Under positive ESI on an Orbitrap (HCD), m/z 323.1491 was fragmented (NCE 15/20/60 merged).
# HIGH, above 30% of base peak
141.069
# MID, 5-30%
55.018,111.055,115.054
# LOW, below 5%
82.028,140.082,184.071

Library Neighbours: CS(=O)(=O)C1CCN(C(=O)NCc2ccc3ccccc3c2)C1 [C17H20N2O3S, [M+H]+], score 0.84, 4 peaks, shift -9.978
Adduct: [M+H]+
Neutral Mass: 322.1430
Formula: C18H18N4O2
Fragments: 141.069 C11H9+, 111.055 C5H7N2O+, 55.018 C3H3O+
Groups: urea, benzene ring
Smiles: Cc1noc(C2CN(C(=O)NCc3cccc4ccccc34)C2)n1
